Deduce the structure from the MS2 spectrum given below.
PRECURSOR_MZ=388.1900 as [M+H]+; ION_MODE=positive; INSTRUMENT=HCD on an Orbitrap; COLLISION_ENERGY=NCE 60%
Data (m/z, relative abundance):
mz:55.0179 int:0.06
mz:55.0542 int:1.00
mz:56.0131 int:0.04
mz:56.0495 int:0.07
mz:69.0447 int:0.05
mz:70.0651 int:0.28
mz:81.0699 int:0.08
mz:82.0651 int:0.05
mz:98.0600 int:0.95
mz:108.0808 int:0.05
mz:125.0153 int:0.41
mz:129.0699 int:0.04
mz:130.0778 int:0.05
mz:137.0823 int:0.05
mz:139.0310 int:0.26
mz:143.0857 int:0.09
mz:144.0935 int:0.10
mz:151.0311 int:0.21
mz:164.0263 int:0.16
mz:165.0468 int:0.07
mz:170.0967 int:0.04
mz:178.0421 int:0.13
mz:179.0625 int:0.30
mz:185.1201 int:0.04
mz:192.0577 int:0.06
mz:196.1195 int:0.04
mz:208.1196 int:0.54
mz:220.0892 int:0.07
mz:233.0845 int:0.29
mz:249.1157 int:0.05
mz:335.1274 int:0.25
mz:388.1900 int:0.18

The [M+H]+ assignment implies a neutral mass of 388.1900 - 1.0073 = 387.1827 Da.
Within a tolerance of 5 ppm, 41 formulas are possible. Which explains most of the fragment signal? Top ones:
C20H26ClN5O +0.3 ppm, 96%
C19H26N5O2P +0.8 ppm, 96%
C16H27FN5O3P -2.1 ppm, 96%
Although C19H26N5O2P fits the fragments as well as C20H26ClN5O does, the formula is C20H26ClN5O (+0.3 ppm, RDBE 10).
My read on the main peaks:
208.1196 C9H14N5O+, loss of C11H13Cl
179.0625 C11H12Cl+, loss of C9H15N5O
139.0310 C8H8Cl+, loss of C12H19N5O
125.0153 C7H6Cl+, loss of C13H21N5O; chlorobenzyl
98.0600 C5H8NO+, loss of C15H19ClN4
70.0651 C4H8N+, loss of C16H19ClN4O; pyrrolinium (proline/pyrrolidine immonium)
55.0542 C4H7+, loss of C16H20ClN5O
Fragment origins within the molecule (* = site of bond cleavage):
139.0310 *C(*)(C)c1cccc(Cl)c1
98.0600 *C(=O)N1CCCC1
70.0651 *N1CCCC1
55.0542 *CCCC*
Candidate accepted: Cn1c(C(=O)N2CCCC2)nnc1N1CCC(C)(c2cccc(Cl)c2)CC1, C20H26ClN5O.
